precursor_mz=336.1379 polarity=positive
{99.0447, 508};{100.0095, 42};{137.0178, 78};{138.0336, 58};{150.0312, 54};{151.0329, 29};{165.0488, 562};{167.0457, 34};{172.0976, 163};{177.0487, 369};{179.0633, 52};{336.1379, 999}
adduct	[M+H]+
formula	C16H21N3O3S
fragments	179.0633 C9H11N2S+; 177.0487 C9H9N2S+; 172.0976 C8H14NO3+; 165.0488 C8H9N2S+; 137.0178 C6H5N2S+; 99.0447 C5H7O2+
smiles	COC(=O)CC1CN(Cc2c(C3CC3)nc3sccn23)CCO1
name	methyl 2-[4-({6-cyclopropylimidazo[2,1-b][1,3]thiazol-5-yl}methyl)morpholin-2-yl]acetate
instrument	Bruker timsTOF Pro 2
collision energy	stepped 20/40/60 eV
ccs	175.9
